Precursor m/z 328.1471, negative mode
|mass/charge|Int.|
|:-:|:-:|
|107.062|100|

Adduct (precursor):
[M-H]-
Possible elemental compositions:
C18H20FN3O2 (+1.3 ppm), C17H25ClFNO2 (-4.3 ppm), C13H29ClNO4P (+6.4 ppm), C11H25F2N5S2 (+7.4 ppm), C15H24FN3O2S (-9.0 ppm); 39 CHNOPSFCl formulas within 10 ppm
Based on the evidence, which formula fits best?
C18H20FN3O2
Annotated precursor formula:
C18H19FN3O2-
Functional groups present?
urea, benzene ring, pyridine, aryl fluoride
Elucidated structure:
Cc1cc(NC(=O)NCC2CCOC2c2ccc(F)cc2)ccn1
Which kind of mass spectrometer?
Bruker timsTOF Pro 2
Energy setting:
60 eV
CCS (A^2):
182.5
